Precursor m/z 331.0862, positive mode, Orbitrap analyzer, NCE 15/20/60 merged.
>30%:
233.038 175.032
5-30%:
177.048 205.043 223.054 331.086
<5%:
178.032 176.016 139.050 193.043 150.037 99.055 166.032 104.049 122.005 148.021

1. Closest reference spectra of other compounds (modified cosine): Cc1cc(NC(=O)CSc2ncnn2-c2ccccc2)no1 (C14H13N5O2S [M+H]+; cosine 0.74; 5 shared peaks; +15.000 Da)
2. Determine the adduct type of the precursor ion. [M+H]+
3. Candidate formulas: C16H20Cl2O3 (-0.1 ppm), C15H14N4O3S (+0.8 ppm), C12H12F6N2O2 (-4.2 ppm), C13H19N2O4PS (-4.2 ppm), C9H17Cl2FN6O2 (+4.6 ppm); 42 CHNOPSFCl formulas within 5 ppm
4. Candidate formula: C15H14N4O3S
5. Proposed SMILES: n1(CC(=O)Nc2cc(C)on2)cnc2sc3c(c2c1=O)CCC3
